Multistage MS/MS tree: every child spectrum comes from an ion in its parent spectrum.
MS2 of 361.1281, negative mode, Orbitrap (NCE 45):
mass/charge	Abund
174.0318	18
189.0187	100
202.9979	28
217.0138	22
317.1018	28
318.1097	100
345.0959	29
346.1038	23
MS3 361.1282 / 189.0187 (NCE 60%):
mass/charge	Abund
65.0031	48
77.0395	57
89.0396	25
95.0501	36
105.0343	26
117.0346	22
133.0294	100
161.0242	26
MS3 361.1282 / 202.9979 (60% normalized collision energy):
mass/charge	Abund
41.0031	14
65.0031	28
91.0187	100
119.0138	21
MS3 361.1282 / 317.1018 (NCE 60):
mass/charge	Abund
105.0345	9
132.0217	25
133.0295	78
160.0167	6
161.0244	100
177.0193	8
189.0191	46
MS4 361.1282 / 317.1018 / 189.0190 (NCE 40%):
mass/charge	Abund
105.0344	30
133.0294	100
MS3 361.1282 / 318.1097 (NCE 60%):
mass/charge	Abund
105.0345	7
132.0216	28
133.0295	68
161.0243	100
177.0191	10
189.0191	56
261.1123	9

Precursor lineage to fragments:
C19H21O7-, minus C9H16O3 gives C10H5O4-
C19H21O7-, minus C2H4O gives C17H17O6-, minus C7H12O2 gives C10H5O4-
C19H21O7-, minus C2H3O gives C17H18O6-
Q: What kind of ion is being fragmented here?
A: [M-H]-
Q: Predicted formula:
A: C19H22O7
Q: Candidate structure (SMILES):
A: CCCCCCOC(=O)c1cc(=O)c(O)c2c(O)c(O)c(OC)cc2c1
Q: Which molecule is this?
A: CU-CPT22
